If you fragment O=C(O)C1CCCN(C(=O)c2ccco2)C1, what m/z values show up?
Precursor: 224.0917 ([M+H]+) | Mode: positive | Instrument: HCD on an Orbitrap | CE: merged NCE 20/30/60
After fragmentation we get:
67.0540	46	C5H7+
94.0652	153	C6H8N+
95.0125	999	C5H3O2+
112.0757	36	C6H10NO+
138.0550	37	C7H8NO2+
156.0655	41	C7H10NO3+
178.0864	108	C10H12NO2+
206.0812	432	C11H12NO3+
224.0918	141	C11H14NO4+
